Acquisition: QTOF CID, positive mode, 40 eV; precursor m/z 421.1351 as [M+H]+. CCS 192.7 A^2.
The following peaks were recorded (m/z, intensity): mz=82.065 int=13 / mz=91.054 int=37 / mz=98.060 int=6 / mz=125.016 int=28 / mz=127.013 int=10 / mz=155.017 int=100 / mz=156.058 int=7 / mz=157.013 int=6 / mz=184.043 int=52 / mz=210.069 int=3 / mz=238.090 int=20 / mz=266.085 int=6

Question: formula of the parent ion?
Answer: C21H26ClN2O3S+
Question: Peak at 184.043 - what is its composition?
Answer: C8H10NO2S+
Question: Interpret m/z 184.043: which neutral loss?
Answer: C13H16ClNO
Question: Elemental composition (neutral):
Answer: C21H25ClN2O3S
Question: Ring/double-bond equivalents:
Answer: 10
Question: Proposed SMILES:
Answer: O=S(=O)(c1ccc(C)cc1)N1CCC(C(=O)N(C)Cc2cccc(Cl)c2)CC1
Question: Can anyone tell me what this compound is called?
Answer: N-[(3-chlorophenyl)methyl]-N-methyl-1-(4-methylbenzenesulfonyl)piperidine-4-carboxamide
